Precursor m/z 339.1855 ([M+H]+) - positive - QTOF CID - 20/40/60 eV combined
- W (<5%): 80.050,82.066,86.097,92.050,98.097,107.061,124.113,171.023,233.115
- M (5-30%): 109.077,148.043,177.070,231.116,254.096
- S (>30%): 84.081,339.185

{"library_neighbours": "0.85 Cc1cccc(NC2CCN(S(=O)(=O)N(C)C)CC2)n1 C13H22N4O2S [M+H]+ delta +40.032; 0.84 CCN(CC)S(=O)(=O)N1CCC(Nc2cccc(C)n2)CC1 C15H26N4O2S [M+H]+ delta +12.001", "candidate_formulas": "C24H22N2 (-0.2 ppm), C16H26N4O2S (+1.7 ppm), C19H28FO2P (-8.5 ppm), C12H22N10S (+9.6 ppm); 36 CHNOPSFCl formulas within 10 ppm", "formula": "C16H26N4O2S", "diagnostic_ions": "84.081 = tetrahydropyridinium (piperidine type)", "rdbe": "6", "groups": "sulfonamide, pyridine, piperidine", "smiles": "Cc1cccc(NC2CCN(S(=O)(=O)N3CCCCC3)CC2)n1"}
